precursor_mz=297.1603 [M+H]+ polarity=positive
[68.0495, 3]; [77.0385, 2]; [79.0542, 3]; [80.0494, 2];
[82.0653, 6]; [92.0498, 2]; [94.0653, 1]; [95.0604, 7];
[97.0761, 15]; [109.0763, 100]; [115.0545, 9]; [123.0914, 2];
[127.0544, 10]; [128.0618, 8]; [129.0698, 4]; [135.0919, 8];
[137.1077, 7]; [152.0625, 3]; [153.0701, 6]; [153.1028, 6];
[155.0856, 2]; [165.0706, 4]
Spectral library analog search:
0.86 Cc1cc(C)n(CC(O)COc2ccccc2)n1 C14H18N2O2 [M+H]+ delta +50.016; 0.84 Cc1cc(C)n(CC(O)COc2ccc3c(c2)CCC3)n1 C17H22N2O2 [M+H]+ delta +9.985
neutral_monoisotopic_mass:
296.1525
Formulas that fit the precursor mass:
C18H20N2O2 (+1.8 ppm), C8H21FN8OS (-4.3 ppm), C13H26FO4P (-7.6 ppm); 24 CHNOPSFCl formulas within 10 ppm
Provide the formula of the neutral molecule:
C18H20N2O2
Parent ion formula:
C18H21N2O2+
Identify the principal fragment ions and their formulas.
135.0919 C8H11N2+; 127.0544 C10H7+; 115.0545 C9H7+; 109.0763 C6H9N2+; 97.0761 C5H9N2+
Please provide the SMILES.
Cc1cc(C)n(CC(O)COc2cccc3ccccc23)n1
Instrument:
Bruker timsTOF Pro 2
Energy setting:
60 eV
Collision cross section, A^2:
167.7
